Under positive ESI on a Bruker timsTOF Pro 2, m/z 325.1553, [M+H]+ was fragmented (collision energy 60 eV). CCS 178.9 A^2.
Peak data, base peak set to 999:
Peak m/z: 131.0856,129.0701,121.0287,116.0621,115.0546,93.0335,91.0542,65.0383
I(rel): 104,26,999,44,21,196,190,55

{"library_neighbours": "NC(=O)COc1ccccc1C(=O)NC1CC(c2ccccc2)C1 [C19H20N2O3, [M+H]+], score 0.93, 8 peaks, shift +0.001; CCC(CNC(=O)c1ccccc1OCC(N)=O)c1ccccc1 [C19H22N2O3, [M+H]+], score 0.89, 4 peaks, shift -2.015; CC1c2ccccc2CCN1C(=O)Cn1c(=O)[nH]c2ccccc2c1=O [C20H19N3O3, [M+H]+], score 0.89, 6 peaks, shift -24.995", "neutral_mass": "324.1474", "formula": "C19H20N2O3", "fragments": "121.0287 C7H5O2+, 93.0335 C6H5O+, 91.0542 C7H7+", "diagnostic_ions": "91.0542 = benzyl/tropylium", "smiles": "NC(=O)COc1ccccc1C(=O)NC1CCc2ccccc2C1", "name": "2-(carbamoylmethoxy)-N-(1,2,3,4-tetrahydronaphthalen-2-yl)benzamide"}
